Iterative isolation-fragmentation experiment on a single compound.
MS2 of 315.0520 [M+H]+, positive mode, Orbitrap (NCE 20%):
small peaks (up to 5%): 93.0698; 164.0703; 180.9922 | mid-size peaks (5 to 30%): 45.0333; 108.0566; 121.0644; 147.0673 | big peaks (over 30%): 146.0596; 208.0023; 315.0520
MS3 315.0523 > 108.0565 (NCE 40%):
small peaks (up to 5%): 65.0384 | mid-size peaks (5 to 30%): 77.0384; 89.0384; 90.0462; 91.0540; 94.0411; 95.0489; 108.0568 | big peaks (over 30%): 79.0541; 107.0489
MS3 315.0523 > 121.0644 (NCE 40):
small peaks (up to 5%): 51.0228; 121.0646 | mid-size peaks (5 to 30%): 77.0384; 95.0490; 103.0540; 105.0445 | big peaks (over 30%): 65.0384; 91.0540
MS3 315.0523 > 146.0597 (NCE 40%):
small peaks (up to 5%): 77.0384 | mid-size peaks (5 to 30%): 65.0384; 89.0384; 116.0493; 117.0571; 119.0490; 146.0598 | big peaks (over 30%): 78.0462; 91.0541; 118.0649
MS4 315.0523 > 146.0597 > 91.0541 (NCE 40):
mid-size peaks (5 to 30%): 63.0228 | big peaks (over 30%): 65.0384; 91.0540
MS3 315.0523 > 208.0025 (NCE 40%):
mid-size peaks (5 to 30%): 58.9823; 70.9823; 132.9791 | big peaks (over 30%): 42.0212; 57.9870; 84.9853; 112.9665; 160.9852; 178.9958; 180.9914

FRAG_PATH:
C12H10F3N4OS+ -(C4HF3N4S)-> C8H9O+
1. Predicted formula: C12H9F3N4OS
2. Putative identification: 6-[(3-methylphenoxy)methyl]-3-(trifluoromethyl)-[1,2,4]triazolo[3,4-b][1,3,4]thiadiazole
3. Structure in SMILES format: Cc1cccc(OCc2nn3c(C(F)(F)F)nnc3s2)c1
